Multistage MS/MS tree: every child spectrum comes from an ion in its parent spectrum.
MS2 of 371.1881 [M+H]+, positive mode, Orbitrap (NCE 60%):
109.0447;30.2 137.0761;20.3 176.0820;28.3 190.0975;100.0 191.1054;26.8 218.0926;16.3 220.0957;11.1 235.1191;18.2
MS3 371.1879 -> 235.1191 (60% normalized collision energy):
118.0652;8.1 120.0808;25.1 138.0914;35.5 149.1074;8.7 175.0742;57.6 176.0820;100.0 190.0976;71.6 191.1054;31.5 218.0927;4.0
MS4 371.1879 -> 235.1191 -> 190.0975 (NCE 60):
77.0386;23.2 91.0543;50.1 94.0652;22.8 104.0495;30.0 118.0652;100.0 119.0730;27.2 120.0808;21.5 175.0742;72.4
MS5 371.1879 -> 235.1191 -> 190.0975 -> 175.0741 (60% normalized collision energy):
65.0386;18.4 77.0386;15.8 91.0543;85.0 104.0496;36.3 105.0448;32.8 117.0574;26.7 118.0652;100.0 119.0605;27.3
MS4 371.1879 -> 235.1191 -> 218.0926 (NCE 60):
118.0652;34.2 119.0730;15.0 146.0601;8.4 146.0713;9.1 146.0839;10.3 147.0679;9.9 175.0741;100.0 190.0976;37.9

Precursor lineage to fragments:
C20H24FN4O2+ -(C9H9F)-> C11H15N4O2+ -(CH3NO)-> C10H12N3O+ -(CH3)-> C9H9N3O+
C20H24FN4O2+ -(C9H9F)-> C11H15N4O2+ -(H3N)-> C11H12N3O2+
Question: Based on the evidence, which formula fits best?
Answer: C20H23FN4O2
Question: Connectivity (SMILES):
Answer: Cc1nc2c(c(C)c1CC(=O)NC(C)(C)c1ccc(F)cc1)c(=O)[nH]n2C
